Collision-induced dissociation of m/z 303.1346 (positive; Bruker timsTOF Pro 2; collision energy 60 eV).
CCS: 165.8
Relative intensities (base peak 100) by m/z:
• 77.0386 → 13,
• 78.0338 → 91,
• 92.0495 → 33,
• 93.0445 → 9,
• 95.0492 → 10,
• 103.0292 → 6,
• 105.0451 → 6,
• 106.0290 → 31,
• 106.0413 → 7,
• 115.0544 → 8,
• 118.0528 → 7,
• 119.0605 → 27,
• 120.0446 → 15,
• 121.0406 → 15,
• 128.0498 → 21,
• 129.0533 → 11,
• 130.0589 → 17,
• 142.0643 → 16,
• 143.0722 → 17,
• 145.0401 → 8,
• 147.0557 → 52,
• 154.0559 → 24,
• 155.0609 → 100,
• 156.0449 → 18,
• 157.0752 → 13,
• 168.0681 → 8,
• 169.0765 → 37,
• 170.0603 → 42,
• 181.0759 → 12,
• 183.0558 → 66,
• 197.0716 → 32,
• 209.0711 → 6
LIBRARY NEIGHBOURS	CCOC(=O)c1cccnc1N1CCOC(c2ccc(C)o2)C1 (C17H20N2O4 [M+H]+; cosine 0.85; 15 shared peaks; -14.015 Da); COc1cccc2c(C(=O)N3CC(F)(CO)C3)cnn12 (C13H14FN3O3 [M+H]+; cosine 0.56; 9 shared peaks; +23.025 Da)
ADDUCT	[M+H]+
FORMULA	C16H18N2O4
FRAGMENTS	169.0765 C11H9N2+; 147.0557 C8H7N2O+; 78.0338 C5H4N+
RDBE	9
SMILES	COC(=O)c1cccnc1N1CCOC(c2ccc(C)o2)C1
